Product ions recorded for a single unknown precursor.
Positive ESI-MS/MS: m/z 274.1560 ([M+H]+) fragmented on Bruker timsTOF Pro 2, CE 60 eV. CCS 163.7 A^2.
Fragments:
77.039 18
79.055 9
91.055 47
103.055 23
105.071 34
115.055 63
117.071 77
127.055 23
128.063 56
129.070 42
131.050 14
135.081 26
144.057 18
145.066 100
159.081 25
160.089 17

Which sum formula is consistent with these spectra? C15H19N3O2. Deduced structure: COc1ccc(C2CCCN2c2nnc(C)o2)cc1C.
